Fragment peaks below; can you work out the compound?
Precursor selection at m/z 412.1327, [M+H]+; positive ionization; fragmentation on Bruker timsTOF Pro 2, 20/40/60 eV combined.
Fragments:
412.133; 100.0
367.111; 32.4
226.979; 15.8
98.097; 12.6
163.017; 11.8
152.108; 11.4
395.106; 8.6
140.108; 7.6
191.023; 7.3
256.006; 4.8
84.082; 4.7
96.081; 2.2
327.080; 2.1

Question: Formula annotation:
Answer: C16H21F4N3O3S
Question: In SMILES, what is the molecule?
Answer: NC(=O)C1CCCN(CCCNS(=O)(=O)c2ccc(F)c(C(F)(F)F)c2)C1
